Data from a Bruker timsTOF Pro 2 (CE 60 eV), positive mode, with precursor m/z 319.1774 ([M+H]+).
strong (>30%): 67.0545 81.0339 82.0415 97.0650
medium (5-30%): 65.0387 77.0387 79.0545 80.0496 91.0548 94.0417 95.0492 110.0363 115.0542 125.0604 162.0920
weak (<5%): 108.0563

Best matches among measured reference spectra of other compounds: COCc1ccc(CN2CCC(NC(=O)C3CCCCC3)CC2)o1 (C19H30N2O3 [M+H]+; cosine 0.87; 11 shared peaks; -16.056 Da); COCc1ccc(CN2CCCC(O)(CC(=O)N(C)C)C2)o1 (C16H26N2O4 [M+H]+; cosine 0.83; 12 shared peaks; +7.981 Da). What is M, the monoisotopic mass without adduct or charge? 318.1692. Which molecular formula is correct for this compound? C16H22N4O3. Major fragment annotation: 97.0650 C6H9O+, 82.0415 C3H4N3+, 67.0545 C5H7+. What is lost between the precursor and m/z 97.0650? C10H14N4O2. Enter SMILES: COCc1ccc(CN2CCC(n3ccc(NC(C)=O)n3)C2)o1.
